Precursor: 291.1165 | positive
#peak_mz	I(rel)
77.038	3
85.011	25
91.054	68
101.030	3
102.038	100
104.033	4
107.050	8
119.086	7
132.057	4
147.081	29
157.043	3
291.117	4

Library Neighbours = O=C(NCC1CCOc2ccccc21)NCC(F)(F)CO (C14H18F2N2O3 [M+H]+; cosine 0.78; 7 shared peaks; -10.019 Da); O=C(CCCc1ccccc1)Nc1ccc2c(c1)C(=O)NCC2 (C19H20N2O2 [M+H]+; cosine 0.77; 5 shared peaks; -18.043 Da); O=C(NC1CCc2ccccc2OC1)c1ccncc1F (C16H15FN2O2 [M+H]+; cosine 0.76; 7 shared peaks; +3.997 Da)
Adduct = [M+H-H2O]+
Neutral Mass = 308.1195
Candidate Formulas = C15H20N2O3S (+1.1 ppm), C13H22F2N2S2 (+1.8 ppm), C13H19F3N2OS (+9.0 ppm), C12H24N2O3S2 (-9.9 ppm); 43 CHNOPSFCl formulas within 10 ppm
Formula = C15H20N2O3S
Diagnostic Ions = 91.054 = benzyl/tropylium, 77.038 = phenyl
Smiles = C=CCOc1ccccc1CNC(=O)NC1CCS(=O)C1
Name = 3-(1-oxo-1lambda4-thiolan-3-yl)-1-{[2-(prop-2-en-1-yloxy)phenyl]methyl}urea
Instrument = Bruker timsTOF Pro 2
Collision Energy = 20/40/60 eV combined
Ccs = 161.4
